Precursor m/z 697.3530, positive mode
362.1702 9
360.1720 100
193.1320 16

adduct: [2M+Na]+
formula: C17H27N3O2S
groups: amide; urea; piperidine; thiophene
smiles: CC(Cc1cccs1)NC(=O)N1CCC(CC(=O)N(C)C)CC1
instrument: Bruker timsTOF Pro 2
collision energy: stepped 20/40/60 eV
ccs: 254.1
